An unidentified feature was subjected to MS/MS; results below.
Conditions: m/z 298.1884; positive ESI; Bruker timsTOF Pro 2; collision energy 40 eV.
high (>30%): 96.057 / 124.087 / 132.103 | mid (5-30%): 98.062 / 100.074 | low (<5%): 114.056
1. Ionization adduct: [M+H]+
2. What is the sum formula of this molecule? C13H23N5O3
3. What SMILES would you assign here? CCn1nc(C)c(CNC(=O)N2CCOC(COC)C2)n1
